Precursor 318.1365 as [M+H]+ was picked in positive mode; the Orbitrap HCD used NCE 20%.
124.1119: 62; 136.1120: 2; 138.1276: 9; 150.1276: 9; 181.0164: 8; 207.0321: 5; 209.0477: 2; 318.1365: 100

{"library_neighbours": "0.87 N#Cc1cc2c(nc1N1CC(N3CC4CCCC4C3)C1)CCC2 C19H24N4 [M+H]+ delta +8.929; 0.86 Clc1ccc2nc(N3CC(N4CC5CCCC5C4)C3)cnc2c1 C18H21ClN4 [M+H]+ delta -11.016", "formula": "C17H20ClN3O", "precursor_ion": "C17H21ClN3O+", "fragments": "207.0321 C10H8ClN2O+, 181.0164 C8H6ClN2O+, 150.1276 C10H16N+, 138.1276 C9H16N+, 124.1119 C8H14N+", "groups": "tertiary amine, benzene ring, pyrrolidine, aryl chloride", "smiles": "Clc1ccc2oc(N3CC(N4CC5CCCC5C4)C3)nc2c1"}
